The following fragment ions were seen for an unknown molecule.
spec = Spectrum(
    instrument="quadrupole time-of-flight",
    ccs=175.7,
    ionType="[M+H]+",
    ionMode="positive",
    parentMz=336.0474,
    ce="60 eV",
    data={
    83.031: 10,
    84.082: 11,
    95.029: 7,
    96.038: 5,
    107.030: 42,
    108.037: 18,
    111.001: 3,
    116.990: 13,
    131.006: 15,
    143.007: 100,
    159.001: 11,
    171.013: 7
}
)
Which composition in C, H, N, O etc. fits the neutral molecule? C13H15ClFNO4S. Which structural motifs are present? carboxylic acid; sulfonamide; benzene ring; piperidine; aryl fluoride; aryl chloride. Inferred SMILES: Cc1cc(S(=O)(=O)N2CCCCC2C(=O)O)c(Cl)cc1F.
